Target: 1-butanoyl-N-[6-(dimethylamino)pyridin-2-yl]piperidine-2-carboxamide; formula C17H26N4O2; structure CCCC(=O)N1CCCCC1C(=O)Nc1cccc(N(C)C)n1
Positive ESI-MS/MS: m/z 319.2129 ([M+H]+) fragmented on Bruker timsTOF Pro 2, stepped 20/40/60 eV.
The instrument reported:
+++ [> 30 %]: 84.082, 154.123, 182.118. ++ [5–30 %]: 138.103, 301.203. + [≤ 5 %]: 121.076, 319.213.
